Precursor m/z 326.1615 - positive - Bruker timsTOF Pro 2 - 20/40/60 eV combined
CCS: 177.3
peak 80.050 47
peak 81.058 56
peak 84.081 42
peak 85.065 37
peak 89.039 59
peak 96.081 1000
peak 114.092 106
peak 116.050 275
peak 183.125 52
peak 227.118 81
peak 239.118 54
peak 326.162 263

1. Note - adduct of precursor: [M+H]+
2. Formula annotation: C17H19N5O2
3. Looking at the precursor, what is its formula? C17H20N5O2+
4. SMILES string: N#Cc1ccc(CC(=O)N2CCCC(O)(Cn3ccnn3)C2)cc1
